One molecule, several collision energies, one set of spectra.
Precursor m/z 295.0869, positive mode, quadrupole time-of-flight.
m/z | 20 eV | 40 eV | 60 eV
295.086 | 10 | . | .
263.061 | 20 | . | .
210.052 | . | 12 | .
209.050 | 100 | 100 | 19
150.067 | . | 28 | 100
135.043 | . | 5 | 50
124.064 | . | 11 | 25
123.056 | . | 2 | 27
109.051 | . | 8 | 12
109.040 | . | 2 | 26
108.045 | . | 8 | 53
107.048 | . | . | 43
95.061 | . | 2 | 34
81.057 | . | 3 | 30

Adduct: [M+H]+
Fragments: 263.061 C11H11N4O2S+, 209.050 C8H9N4OS+, 108.045 C6H6NO+, 81.057 C5H7N+
Formula: C12H14N4O3S
Smiles: COC(=O)CCSc1nncn1-c1ccc(OC)nc1
Name: methyl 3-{[4-(6-methoxypyridin-3-yl)-4H-1,2,4-triazol-3-yl]sulfanyl}propanoate
